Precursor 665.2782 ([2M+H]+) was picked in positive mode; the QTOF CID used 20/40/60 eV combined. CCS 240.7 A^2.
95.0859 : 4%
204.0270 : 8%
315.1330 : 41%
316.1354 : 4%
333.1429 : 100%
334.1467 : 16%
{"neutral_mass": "332.1348", "formula": "C15H19F3N2O3", "precursor_ion": "C30H39F6N4O6+", "smiles": "C1CN(C(=O)c2ccnc(OCC(F)(F)F)c2)CCC(C)(O)C1"}
